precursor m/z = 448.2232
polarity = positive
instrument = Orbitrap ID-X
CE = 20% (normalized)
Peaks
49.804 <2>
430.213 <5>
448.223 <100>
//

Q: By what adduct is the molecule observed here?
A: [M+H]+
Q: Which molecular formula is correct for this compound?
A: C26H29N3O4
Q: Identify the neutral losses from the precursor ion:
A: H2O (water) to 430.213
Q: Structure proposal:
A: CC1(C)C=Cc2c(ccc3c2N=C2C3(O)CC34NC(=O)C5(CCCN5C3=O)CC4C2(C)C)O1
Q: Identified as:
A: Taichunamide H
Q: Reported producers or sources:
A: Aspergillus versicolor
